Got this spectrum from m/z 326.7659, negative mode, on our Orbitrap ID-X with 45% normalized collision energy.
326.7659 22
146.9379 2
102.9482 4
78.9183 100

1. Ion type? [M-H]-
2. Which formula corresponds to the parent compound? C6H3Br3O
3. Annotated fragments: 78.9183 Br-
4. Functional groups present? phenol, benzene ring, aryl bromide
5. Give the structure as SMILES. Oc1c(Br)cc(Br)cc1Br
6. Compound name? 2,4,6-tribromophenol
